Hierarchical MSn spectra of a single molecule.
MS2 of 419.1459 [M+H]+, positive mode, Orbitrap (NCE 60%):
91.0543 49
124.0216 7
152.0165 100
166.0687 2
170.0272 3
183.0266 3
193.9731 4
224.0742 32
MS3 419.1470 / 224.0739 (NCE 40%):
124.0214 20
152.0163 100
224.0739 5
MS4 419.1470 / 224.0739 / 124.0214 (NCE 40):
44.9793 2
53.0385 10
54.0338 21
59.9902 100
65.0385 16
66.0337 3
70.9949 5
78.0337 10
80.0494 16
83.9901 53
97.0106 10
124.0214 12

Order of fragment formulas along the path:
C21H27N2O3S2+, minus C10H13NOS gives C11H14NO2S+, minus C5H8O2 gives C6H6NS+
formula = C21H26N2O3S2
smiles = CCOC(=O)c1c(NC(=S)NCc2ccccc2)sc2c1CC(C)(CC)OC2
name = ethyl 2-(benzylcarbamothioylamino)-5-ethyl-5-methyl-4,7-dihydrothieno[2,3-c]pyran-3-carboxylate
